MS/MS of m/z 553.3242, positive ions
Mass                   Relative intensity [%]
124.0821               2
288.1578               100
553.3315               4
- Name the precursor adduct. [2M+Na]+
- Neutral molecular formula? C15H23NO3
- Can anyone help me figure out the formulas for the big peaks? 288.1578 C15H23NNaO3+
- In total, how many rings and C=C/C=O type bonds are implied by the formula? 5
- Instrument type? Bruker timsTOF Pro 2
- Collision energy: 20 eV
- CCS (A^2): 239.3
